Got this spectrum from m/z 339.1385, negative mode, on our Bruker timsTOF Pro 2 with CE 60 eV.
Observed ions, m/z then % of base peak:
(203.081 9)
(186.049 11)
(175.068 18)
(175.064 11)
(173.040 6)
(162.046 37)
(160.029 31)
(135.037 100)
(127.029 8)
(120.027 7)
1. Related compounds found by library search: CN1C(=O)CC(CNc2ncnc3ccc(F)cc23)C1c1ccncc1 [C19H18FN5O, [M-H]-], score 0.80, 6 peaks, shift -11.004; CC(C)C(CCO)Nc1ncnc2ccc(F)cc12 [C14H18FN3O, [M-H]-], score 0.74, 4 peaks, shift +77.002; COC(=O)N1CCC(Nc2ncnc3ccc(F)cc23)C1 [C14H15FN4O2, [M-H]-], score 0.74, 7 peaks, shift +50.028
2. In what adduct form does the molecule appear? [M-H]-
3. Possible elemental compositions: C17H17FN6O (+2.9 ppm), C13H22F2N2O6 (+3.5 ppm), C16H21FN2O5 (+6.8 ppm); 58 CHNOPSFCl formulas within 10 ppm
4. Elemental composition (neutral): C17H17FN6O
5. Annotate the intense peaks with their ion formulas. 186.049 C10H5FN3-, 175.068 C10H8FN2-, 175.064 C8H7N4O-, 162.046 C8H5FN3-, 127.029 C8H3N2-
6. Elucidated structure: Cn1nccc1C1NC(=O)CCC1Nc1ncnc2ccc(F)cc12
7. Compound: (5R,6R)-5-[(6-fluoroquinazolin-4-yl)amino]-6-(1-methyl-1H-pyrazol-5-yl)piperidin-2-one
